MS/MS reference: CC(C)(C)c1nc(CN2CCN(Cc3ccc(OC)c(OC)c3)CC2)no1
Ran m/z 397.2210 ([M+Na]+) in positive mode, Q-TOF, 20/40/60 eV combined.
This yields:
large (over 30%): [151.0754 [C9H11O2+] 249.1592 [C14H21N2O2+]]
medium (5 to 30%): [91.0523 108.0562 [C5H6N3+] 179.1159 247.1522 [C11H20N4NaO+] 249.1512 249.1654]
